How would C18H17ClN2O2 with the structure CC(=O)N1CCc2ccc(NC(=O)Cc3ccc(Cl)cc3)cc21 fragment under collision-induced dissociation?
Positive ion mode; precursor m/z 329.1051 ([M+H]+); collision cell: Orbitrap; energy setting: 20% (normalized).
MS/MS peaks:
strong (>30%): 329.1050
medium (5-30%): 177.1023 287.0947
weak (<5%): 81.0334 311.0948
